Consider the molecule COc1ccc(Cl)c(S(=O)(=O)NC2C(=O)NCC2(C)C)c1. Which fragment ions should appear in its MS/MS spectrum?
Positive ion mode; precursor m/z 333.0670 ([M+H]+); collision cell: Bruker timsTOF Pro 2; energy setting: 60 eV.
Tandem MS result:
intense at m/z 77.0396 / 111.0002 / 125.9874.
moderate at m/z 75.0241 / 78.0471 / 97.0113 / 97.9925 / 117.9646 / 130.9721 / 188.9779.
faint at m/z 141.0114 / 160.9835.
